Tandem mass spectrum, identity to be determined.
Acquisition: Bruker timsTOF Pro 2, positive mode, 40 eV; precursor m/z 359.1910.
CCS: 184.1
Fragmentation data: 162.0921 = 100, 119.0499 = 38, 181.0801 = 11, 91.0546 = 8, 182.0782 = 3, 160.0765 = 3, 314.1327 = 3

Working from [M+H]+: M = 359.1910 - 1.0073 = 358.1837 Da.
Elemental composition C19H26N4OS (+2.8 ppm, RDBE 9), picked from 54 formulas within 10 ppm.
The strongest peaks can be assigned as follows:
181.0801 C9H13N2S+, loss of C10H14N2O
162.0921 C10H12NO+, loss of C9H15N3S
160.0765 C10H10NO+, loss of C9H17N3S
119.0499 C8H7O+, loss of C11H20N4S
91.0546 C7H7+, loss of C12H20N4OS; benzyl/tropylium
Candidate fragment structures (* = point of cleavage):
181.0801 *CCN(CC*)c1ncc(CC)s1
162.0921 *C(=O)c1ccccc1CN(C)C
160.0765 *C(=O)c1ccccc1CN(C)C
119.0499 *Cc1ccccc1C(*)=O
The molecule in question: ({2-[4-(5-ethyl-1,3-thiazol-2-yl)piperazine-1-carbonyl]phenyl}methyl)dimethylamine (C19H26N4OS), SMILES CCc1cnc(N2CCN(C(=O)c3ccccc3CN(C)C)CC2)s1.
